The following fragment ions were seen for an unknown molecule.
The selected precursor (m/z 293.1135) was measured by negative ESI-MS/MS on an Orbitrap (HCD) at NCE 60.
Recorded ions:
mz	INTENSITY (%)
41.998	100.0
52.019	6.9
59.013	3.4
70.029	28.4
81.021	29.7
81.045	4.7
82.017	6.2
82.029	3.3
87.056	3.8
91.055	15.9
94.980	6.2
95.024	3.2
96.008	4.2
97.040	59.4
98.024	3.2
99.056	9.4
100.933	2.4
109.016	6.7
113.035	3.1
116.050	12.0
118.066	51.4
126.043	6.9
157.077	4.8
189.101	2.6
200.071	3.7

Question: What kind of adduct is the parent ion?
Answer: [M-H]-
Question: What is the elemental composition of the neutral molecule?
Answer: C14H18N2O5
Question: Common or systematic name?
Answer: aspartame
Question: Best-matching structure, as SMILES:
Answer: COC(=O)C(Cc1ccccc1)NC(=O)C(N)CC(=O)O
